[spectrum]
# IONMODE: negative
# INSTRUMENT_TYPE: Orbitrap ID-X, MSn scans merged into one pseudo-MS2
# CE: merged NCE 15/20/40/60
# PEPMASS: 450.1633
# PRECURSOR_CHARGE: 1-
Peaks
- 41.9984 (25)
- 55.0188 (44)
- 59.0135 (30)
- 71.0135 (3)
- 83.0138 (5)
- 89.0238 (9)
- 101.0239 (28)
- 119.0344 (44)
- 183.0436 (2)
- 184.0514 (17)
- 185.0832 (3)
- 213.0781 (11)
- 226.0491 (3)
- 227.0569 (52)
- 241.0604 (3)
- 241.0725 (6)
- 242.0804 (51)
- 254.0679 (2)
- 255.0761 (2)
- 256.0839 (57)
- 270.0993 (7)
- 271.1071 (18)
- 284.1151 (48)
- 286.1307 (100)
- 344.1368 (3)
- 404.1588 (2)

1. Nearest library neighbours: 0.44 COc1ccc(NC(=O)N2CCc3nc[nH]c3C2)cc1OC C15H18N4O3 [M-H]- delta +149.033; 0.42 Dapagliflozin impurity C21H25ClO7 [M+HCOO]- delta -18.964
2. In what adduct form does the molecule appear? [M+HCOO]-
3. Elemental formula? C18H23N5O6
4. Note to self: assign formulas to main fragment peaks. 286.1307 C14H16N5O2-; 284.1151 C14H14N5O2-; 256.0839 C12H10N5O2-; 227.0569 C11H7N4O2-; 119.0344 C4H7O4-; 101.0239 C4H5O3-; 59.0135 C2H3O2-; 55.0188 C3H3O-
5. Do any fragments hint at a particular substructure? 41.9984 = cyanate
6. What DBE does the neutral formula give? 10
7. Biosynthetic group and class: Alkaloids; Pseudoalkaloids
8. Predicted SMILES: Cc1cc2nc3c(=O)[nH]c(=O)nc-3n(CC(O)C(O)C(O)CO)c2cc1N(C)C
9. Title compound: Roseoflavin
